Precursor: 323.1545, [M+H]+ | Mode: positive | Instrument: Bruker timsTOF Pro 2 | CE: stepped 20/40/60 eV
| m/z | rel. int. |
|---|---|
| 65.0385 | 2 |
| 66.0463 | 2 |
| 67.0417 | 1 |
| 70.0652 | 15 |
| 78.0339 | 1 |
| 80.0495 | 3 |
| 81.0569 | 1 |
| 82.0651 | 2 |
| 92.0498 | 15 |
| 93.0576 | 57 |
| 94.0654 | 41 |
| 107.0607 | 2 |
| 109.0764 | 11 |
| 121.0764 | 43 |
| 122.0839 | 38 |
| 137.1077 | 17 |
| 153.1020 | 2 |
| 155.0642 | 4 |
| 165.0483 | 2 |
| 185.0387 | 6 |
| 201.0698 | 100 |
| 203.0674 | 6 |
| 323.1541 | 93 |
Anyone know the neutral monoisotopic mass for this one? 322.1463
Identify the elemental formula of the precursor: C15H23N4O2S+
Note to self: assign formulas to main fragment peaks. 201.0698 C8H13N2O2S+; 122.0839 C7H10N2+; 121.0764 C7H9N2+; 94.0654 C6H8N+; 93.0576 C6H7N+
What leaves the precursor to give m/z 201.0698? C7H10N2
Write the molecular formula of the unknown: C15H22N4O2S
Calculate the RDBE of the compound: 7
What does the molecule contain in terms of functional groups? sulfonamide; pyridine; pyrazole
Enter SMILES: CCc1nn(C)c(CC)c1S(=O)(=O)N(C)c1cccc(C)n1
